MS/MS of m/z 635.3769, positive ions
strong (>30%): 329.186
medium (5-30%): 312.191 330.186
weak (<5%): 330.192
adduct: [2M+Na]+
neutral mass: 306.1943
formula: C17H26N2O3
instrument: Bruker timsTOF Pro 2
collision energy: 40 eV
ccs: 268.7
